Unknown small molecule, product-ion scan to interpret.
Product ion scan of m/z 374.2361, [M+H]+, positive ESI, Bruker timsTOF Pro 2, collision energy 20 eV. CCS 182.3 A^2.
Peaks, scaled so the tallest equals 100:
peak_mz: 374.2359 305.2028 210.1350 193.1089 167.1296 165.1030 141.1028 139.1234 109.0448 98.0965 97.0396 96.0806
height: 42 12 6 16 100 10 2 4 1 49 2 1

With [M+H]+ as the ion type, we get M = 374.2361 - 1.0073 = 373.2288.
formula_candidates=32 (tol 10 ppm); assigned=C20H28FN5O; error=+2.8 ppm; rdbe=9
Explained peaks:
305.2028 C18H26FN2O+, loss of C2H3N3
210.1350 C9H16N5O+, loss of C11H13F
193.1089 C9H13N4O+, loss of C11H16FN
167.1296 C8H15N4+, loss of C12H14FNO
139.1234 C8H15N2+, loss of C12H14FN3O
98.0965 C6H12N+, loss of C14H17FN4O
Fragment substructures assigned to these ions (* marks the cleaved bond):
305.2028 *CC1CCN(C(=O)NC(Cc2ccc(F)cc2)C(C)C)CC1
210.1350 *NC(=O)N1CCC(Cn2ccnn2)CC1
193.1089 *C(=O)N1CCC(Cn2ccnn2)CC1
167.1296 *N1CCC(Cn2ccnn2)CC1
The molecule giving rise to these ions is CC(C)C(Cc1ccc(F)cc1)NC(=O)N1CCC(Cn2ccnn2)CC1 (C20H28FN5O).
